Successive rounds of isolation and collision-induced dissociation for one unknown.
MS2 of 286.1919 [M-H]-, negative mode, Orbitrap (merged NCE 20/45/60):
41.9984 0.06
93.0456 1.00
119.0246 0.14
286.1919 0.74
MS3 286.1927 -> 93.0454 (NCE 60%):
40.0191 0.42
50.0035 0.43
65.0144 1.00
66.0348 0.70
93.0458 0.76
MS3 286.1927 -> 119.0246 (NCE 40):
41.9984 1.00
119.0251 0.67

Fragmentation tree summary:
C17H24N3O- -(C12H19NO)-> C5H5N2-
C17H24N3O- -(C11H21N)-> C6H3N2O-
1. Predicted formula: C17H25N3O
2. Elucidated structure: O=C(Nc1ccncc1)N1CCCC1CC1CCCCC1
